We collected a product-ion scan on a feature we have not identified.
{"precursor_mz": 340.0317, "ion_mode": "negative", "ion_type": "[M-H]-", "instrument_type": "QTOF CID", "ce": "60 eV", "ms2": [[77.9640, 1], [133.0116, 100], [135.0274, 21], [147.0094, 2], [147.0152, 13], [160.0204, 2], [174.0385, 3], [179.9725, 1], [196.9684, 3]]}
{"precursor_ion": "C14H14NO5S2-", "fragments": "135.0274 C8H7S-, 133.0116 C8H5S-", "formula": "C14H15NO5S2", "groups": "carboxylic acid; sulfonamide; benzene ring; morpholine; thiophene", "smiles": "O=C(O)CC1COCCN1S(=O)(=O)c1csc2ccccc12"}
